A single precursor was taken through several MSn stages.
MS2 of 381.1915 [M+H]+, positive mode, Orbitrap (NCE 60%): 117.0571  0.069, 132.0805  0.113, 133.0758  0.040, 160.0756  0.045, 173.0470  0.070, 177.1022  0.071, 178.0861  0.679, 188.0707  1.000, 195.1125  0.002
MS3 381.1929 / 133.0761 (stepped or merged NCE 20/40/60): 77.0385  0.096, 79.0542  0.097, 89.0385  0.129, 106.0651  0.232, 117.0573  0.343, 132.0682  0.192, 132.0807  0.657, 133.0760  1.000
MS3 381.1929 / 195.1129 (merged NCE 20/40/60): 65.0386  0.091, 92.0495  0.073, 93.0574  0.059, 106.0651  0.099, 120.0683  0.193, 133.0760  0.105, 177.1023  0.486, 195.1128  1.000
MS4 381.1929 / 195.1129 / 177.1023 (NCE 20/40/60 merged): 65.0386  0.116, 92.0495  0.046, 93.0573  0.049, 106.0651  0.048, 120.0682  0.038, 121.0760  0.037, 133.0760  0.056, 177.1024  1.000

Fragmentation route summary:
C21H25N4O3+, minus C13H16N2O3 gives C8H9N2+
1. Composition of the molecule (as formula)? C21H24N4O3
2. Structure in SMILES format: c1cc2c(cc1C(=O)NCc1cccc(N3CCOCC3)n1)NC(=O)C2(C)C
